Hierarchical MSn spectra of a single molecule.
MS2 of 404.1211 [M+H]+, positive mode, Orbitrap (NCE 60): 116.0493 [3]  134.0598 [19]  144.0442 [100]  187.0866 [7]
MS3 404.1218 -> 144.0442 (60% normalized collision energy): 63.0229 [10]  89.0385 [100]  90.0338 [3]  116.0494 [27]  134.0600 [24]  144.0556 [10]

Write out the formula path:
C20H17F3N3O3+ -(C11H11F3N2O2)-> C9H6NO+
1. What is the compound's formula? C20H16F3N3O3
2. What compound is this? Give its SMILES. O=C1NCCN(C(=O)c2ccc3cc[nH]c3c2)C1c1ccc(OC(F)(F)F)cc1
